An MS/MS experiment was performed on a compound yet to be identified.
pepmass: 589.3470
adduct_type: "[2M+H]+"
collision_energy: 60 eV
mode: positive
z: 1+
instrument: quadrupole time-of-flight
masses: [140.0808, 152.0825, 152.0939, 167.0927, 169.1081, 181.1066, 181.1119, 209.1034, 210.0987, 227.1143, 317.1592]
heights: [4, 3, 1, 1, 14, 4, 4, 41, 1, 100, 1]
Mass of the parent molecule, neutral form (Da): 294.1692. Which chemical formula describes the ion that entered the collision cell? C28H45N8O6+. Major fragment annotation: 227.1143 C9H15N4O3+, 209.1034 C9H13N4O2+, 169.1081 C7H13N4O+, 152.0825 C7H10N3O+, 140.0808 C6H10N3O+. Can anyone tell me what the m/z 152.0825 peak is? C7H10N3O+. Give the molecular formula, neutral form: C14H22N4O3. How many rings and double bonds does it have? 6. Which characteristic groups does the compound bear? amide; piperidine. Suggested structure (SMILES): O=C(COC1CCCC1)N1CCCC(c2nc(=O)[nH][nH]2)C1.
